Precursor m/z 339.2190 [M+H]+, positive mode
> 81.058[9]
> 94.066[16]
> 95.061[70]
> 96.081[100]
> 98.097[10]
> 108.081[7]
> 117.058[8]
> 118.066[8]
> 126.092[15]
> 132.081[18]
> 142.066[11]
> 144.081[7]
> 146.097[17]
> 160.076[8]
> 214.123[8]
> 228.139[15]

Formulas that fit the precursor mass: C18H31N2O2P (-1.7 ppm), C20H26N4O (+3.1 ppm), C14H28F2N4O3 (-3.6 ppm), C10H24F2N10O (+4.3 ppm), C17H36ClO2P (-7.2 ppm); 23 CHNOPSFCl formulas within 10 ppm. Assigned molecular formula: C20H26N4O. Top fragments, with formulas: 132.081 C9H10N+, 96.081 C6H10N+, 95.061 C5H7N2+. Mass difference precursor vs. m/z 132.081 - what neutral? C11H17N3O. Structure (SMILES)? CC1Cc2ccccc2N1C(=O)C1CCN(Cc2nccn2C)CC1. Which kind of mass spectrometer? Bruker timsTOF Pro 2. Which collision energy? 60 eV. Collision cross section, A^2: 183.2.
